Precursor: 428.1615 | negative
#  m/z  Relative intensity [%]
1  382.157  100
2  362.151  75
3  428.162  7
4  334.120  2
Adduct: [M+HCOO]-
Neutral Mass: 383.1645
Formula: C21H22FN3O3
Precursor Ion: C22H23FN3O5-
Smiles: O=C(CN1CCOc2cccc(F)c21)NCc1cccc(C(=O)NC2CC2)c1
Instrument: Bruker timsTOF Pro 2
Collision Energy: 20 eV
Ccs: 197.6
